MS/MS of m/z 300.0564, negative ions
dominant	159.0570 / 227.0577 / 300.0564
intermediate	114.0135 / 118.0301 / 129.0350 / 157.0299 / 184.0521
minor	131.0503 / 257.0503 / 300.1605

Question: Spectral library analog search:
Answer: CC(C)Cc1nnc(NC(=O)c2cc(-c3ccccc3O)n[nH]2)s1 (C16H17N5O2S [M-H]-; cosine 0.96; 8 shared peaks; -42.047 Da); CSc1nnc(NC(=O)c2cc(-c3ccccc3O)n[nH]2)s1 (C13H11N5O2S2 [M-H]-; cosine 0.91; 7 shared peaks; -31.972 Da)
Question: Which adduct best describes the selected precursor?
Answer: [M-H]-
Question: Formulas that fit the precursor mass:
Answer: C13H11N5O2S (+1.1 ppm), C10H18ClFNO4P (-3.1 ppm), C8H12ClN9S (+3.9 ppm), C7H13F2N5O4S (-6.5 ppm), C13H8FN5O3 (+8.5 ppm); 47 CHNOPSFCl formulas within 10 ppm
Question: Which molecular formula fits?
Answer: C13H11N5O2S
Question: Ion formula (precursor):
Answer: C13H10N5O2S-
Question: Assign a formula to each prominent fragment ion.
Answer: 184.0521 C10H6N3O-, 159.0570 C9H7N2O-, 114.0135 C3H4N3S-
Question: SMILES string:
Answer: Cc1nnc(NC(=O)c2cc(-c3ccccc3O)n[nH]2)s1
Question: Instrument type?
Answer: Bruker timsTOF Pro 2
Question: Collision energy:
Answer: 20/40/60 eV combined
Question: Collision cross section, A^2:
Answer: 166.2
